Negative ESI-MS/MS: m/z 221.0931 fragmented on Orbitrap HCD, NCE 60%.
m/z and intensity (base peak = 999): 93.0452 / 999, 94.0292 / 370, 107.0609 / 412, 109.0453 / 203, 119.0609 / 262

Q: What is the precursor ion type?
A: [M-H]-
Q: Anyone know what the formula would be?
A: C11H14N2O3
Q: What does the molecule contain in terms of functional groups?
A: carboxylic acid; alcohol; pyridine; pyrrolidine
Q: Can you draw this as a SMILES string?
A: O=C(O)c1ccnc(N2CCCC2CO)c1
